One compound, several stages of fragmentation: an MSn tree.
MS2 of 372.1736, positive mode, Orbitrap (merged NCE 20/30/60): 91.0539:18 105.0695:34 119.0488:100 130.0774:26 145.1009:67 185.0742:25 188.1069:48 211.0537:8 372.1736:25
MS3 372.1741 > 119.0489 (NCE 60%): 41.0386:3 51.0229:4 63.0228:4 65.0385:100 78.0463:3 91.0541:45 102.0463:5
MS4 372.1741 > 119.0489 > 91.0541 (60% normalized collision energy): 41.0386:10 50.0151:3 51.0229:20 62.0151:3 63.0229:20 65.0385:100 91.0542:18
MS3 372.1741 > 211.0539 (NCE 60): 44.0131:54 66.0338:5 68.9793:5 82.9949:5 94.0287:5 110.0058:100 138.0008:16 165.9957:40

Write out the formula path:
C20H26N3O2S+ -(C11H15N)-> C9H11N2O2S+
Q: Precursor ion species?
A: [M+H]+
Q: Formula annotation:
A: C20H25N3O2S
Q: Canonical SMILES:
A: CCNC(=O)c1cc(NC(=O)N2CCCC2c2cccc(C)c2)c(C)s1
